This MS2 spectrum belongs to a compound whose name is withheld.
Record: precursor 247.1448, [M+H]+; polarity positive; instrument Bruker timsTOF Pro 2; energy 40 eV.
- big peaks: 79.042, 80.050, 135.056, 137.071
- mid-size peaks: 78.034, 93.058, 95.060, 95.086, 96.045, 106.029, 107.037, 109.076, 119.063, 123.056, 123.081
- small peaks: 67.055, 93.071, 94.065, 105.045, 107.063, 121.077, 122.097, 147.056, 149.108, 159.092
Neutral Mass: 246.1368
Precursor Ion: C14H19N2O2+
Fragments: 135.056 C7H7N2O+; 80.050 C5H6N+; 79.042 C5H5N+
Formula: C14H18N2O2
Smiles: C=C(C)C1OCCC1CNC(=O)c1ccncc1
